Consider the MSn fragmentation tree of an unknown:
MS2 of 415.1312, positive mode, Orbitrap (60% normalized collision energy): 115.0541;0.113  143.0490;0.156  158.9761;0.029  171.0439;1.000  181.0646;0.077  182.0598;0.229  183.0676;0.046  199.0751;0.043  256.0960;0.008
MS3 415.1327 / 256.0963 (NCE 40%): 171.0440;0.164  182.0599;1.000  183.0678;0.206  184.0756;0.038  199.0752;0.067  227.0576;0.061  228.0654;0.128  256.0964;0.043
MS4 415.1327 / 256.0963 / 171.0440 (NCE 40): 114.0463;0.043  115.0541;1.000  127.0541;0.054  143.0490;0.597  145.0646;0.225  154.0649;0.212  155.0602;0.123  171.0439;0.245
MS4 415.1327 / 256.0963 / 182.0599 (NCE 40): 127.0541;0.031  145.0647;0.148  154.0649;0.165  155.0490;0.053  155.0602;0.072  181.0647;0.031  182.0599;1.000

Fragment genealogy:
C21H23N2O5S+, minus C6H9NO2S gives C15H14NO3+, minus C4H7NO gives C11H7O2+
C21H23N2O5S+, minus C6H9NO2S gives C15H14NO3+, minus C3H6O2 gives C12H8NO+
Ion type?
[M+H]+
Formula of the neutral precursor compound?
C21H22N2O5S
Can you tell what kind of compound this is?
Organic acids and derivatives > Carboxylic acids and derivatives > Amino acids, peptides, and analogues
Which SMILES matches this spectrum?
CCOc1ccc2ccccc2c1C(=O)NC1C(=O)N2C1SC(C)(C)C2C(=O)O
What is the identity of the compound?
nafcillin
